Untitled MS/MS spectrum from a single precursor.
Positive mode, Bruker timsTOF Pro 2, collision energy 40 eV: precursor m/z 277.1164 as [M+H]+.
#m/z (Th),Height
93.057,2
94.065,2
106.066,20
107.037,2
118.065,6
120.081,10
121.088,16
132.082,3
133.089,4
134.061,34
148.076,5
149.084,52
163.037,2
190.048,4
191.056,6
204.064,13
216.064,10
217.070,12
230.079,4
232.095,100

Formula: C12H15F3N2O2
Groups: amide; aniline nitrogen; benzene ring; trifluoromethyl
Smiles: c1ccc(NC(CC)C(N)=O)cc1OCC(F)(F)F
